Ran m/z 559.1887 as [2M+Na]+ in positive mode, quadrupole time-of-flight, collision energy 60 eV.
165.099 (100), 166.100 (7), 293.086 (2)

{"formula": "C11H16N4O2S", "smiles": "CCN1CCCN(C(=O)Nc2nccs2)CC1=O"}
